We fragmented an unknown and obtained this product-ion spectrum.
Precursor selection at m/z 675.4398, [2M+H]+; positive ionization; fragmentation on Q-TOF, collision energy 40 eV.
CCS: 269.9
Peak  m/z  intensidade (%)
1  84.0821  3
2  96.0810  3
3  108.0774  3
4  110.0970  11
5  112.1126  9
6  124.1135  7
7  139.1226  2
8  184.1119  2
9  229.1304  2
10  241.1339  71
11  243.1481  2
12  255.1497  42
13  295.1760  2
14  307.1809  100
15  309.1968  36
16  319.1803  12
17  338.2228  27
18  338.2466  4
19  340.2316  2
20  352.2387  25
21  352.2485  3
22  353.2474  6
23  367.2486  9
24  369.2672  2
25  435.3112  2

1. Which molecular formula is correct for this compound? C21H27N3O
2. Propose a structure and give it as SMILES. CCN(C(=O)CN1CCC2(CCN2)CC1)c1cccc2ccccc12
3. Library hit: 2-{1,7-diazaspiro[3.5]nonan-7-yl}-N-ethyl-N-(naphthalen-1-yl)acetamide
